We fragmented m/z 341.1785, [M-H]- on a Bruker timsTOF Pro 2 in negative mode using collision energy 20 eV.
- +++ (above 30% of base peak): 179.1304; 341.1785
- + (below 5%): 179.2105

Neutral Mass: 342.1856
Precursor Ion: C19H22FN4O-
Fragments: 179.1304 C9H15N4-
Formula: C19H23FN4O
Rdbe: 10
Groups: amide; benzene ring; piperidine; aryl fluoride
Smiles: CCc1nc(C2CCN(C(=O)C3CCc4cc(F)ccc43)CC2)n[nH]1
Name: 4-(5-ethyl-1H-1,2,4-triazol-3-yl)-1-(5-fluoro-2,3-dihydro-1H-indene-1-carbonyl)piperidine
